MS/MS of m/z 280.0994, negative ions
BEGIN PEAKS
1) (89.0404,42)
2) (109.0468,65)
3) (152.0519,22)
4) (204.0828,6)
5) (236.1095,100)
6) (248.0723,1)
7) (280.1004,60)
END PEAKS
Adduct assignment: [M-H]-. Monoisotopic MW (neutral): 281.1063. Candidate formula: C14H16FNO4. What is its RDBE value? 7. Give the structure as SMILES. COC1(C(=O)O)CCN(C(=O)c2cccc(F)c2C)C1. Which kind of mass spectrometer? Bruker timsTOF Pro 2. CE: 20/40/60 eV combined. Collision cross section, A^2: 165.7.
